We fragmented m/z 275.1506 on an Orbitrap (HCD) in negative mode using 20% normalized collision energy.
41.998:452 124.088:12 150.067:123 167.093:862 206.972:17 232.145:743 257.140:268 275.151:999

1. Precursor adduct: [M-H]-
2. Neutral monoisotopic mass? 276.1586
3. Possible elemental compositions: C9H21ClN8 (+0.4 ppm), C14H28OS2 (-1.0 ppm), C14H20N4O2 (-2.7 ppm); 5 CHNOPSFCl formulas within 5 ppm
4. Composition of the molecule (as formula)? C14H20N4O2
5. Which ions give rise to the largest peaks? 257.140 C14H17N4O-, 232.145 C13H18N3O-, 167.093 C7H11N4O-, 150.067 C7H8N3O-, 41.998 CNO-
6. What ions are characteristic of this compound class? 41.998 = cyanate
7. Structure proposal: CC#CCCCC(=O)Nc1c(C(N)=O)n[nH]c1C(C)C
